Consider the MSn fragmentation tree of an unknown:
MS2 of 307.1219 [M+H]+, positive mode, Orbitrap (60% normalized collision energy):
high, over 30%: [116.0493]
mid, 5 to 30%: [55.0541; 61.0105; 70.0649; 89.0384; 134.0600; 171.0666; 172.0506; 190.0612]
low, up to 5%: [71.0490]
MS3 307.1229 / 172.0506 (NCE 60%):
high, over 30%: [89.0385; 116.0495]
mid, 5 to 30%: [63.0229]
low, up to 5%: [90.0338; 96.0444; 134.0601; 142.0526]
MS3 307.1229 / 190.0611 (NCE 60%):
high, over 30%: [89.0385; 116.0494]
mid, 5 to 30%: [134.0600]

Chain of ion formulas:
C14H19N4O2S+, minus C5H13NOS gives C9H6N3O+
{"formula": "C14H18N4O2S", "smiles": "CSCCC(CO)NC(=O)c1cc(-c2ccccn2)n[nH]1"}
